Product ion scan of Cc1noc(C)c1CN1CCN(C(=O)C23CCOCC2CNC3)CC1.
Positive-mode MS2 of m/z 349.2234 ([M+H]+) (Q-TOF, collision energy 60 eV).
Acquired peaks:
> 30 %:
68.051, 79.055, 80.050, 82.066, 87.093, 93.058, 94.066, 97.065, 108.081, 110.061, 126.092
5–30 %:
154.087
CCS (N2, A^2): 183.0
